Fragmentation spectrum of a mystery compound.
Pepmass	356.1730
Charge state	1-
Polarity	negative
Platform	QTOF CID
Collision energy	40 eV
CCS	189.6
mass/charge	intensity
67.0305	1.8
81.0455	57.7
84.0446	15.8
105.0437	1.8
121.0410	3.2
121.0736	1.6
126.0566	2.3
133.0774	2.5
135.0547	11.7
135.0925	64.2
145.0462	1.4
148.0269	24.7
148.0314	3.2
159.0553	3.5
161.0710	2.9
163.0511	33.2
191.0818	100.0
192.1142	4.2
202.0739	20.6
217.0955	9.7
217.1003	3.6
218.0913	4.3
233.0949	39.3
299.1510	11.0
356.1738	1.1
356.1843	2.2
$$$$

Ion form [M-H]-; neutral M computed as 356.1730 + 1.0073 = 357.1803.
For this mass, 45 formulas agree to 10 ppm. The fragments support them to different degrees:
C18H23N5O3 +0.5 ppm, 100%
C15H24FN5O4 -2.7 ppm, 95%
C12H24N9O2P +3.4 ppm, 100%
C16H28N3O4P -4.1 ppm, 97%
C17H28ClN3O3 -4.6 ppm, 95%
Rather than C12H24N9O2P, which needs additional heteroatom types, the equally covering C18H23N5O3 is selected (+0.5 ppm, RDBE 10).
Main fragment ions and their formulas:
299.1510 C16H19N4O2-, loss of C2H3NO
233.0949 C12H13N2O3-, loss of C6H9N3
192.1142 C10H14N3O-, loss of C8H8N2O2
191.0818 C10H11N2O2-, loss of C8H11N3O
163.0511 C8H7N2O2-, loss of C10H15N3O
135.0925 C8H11N2-, loss of C10H11N3O3
135.0547 C7H7N2O-, loss of C11H15N3O2
84.0446 C4H6NO-, loss of C14H16N4O2
81.0455 C4H5N2-, loss of C14H17N3O3
Final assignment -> (2S,3S)-N-[(6-methoxypyridin-2-yl)methyl]-1-methyl-2-(1-methyl-1H-pyrazol-5-yl)-6-oxopiperidine-3-carboxamide, C18H23N5O3, COc1cccc(CNC(=O)C2CCC(=O)N(C)C2c2ccnn2C)n1
